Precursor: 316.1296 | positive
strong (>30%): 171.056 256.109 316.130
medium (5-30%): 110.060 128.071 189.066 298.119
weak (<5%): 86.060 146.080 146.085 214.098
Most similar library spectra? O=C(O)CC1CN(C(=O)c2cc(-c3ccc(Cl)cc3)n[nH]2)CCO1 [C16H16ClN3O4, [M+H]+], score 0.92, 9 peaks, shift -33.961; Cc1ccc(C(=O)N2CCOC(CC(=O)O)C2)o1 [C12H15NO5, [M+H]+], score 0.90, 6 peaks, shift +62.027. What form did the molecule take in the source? [M+H]+. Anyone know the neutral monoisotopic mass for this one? 315.1219. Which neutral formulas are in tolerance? C16H17N3O4 (+1.3 ppm), C11H26ClN3OS2 (+5.5 ppm), C17H18FN3S (+5.6 ppm), C9H14FN9O3 (+6.2 ppm), C7H16F3N9S (+6.9 ppm); 43 CHNOPSFCl formulas within 10 ppm. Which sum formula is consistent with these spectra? C16H17N3O4. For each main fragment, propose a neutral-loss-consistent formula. 298.119 C16H16N3O3+, 256.109 C14H14N3O2+, 171.056 C10H7N2O+, 128.071 C6H10NO2+, 110.060 C6H8NO+. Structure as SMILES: c1ccccc1-c1cc(C(=O)N2CCOC(CC(=O)O)C2)n[nH]1. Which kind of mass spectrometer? Bruker timsTOF Pro 2. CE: 20 eV. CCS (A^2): 171.1.
